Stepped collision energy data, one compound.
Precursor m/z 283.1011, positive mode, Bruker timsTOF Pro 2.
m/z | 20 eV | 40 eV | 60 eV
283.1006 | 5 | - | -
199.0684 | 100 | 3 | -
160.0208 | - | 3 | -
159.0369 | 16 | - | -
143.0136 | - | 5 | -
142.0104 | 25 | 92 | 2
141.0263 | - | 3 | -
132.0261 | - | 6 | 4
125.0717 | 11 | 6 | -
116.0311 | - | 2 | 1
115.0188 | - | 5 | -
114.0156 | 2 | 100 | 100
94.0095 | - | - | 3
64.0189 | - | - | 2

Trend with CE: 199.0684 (C9H9F2N2O+) dominant early, 114.0156 (C5H2F2N+) dominant late.
- Precursor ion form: [M+H]+
- Top-ranked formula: C12H12F2N4O2
- Top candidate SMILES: C(C)(C)(NC(=O)c1ncc(F)cc1F)c1nc(C)no1
